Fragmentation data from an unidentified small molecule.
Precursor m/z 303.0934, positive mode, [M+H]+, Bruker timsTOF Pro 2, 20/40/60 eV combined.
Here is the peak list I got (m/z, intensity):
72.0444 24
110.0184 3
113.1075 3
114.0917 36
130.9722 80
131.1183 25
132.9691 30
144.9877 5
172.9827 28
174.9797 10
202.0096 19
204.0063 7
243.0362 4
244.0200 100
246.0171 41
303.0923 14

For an [M+H]+ ion, the uncharged species has mass 303.0934 - 1.0073 = 302.0861 Da.
Taking C13H19ClN2O2S from the 55 candidates at 10 ppm (+1.8 ppm error, RDBE 5).
Identify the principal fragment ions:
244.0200 C10H11ClNO2S+, loss of C3H9N
172.9827 C7H6ClOS+, loss of C6H14N2O
131.1183 C6H15N2O+, loss of C7H5ClOS
130.9722 C5H4ClS+, loss of C8H16N2O2
114.0917 C6H12NO+, loss of C7H8ClNOS
Fragment-to-structure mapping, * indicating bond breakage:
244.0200 *C(=O)CCNC(=O)CCc1cc(Cl)cs1
172.9827 *C(=O)CCc1cc(Cl)cs1
131.1183 *NCCC(=O)NC(C)C
130.9722 *Cc1cc(Cl)cs1
Verdict: CC(C)NC(=O)CCNC(=O)CCc1cc(Cl)cs1 (formula C13H19ClN2O2S).
